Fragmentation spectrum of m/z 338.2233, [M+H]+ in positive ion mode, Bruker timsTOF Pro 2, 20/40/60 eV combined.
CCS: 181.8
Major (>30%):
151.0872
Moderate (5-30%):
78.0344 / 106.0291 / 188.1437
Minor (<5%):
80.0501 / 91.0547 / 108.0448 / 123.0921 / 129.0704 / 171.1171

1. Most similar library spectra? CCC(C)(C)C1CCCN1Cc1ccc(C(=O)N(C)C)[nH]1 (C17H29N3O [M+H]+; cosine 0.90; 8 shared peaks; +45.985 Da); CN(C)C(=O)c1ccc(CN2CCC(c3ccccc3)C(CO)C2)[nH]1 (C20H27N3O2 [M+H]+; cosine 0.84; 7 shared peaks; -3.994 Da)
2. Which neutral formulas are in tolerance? C18H28FN3O2 (-1.6 ppm), C21H27N3O (+1.8 ppm), C16H33FNO3P (-6.5 ppm), C18H31N3OS (-8.2 ppm); 17 CHNOPSFCl formulas within 10 ppm
3. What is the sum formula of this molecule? C21H27N3O
4. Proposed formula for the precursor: C21H28N3O+
5. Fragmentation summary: 188.1437 C13H18N+; 171.1171 C13H15+; 151.0872 C8H11N2O+; 123.0921 C7H11N2+; 108.0448 C6H6NO+; 106.0291 C6H4NO+; 80.0501 C5H6N+; 78.0344 C5H4N+
6. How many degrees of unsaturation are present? 10
7. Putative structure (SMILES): C(c1ccc(C(=O)N(C)C)[nH]1)N1CC2CCCCC21c1ccccc1
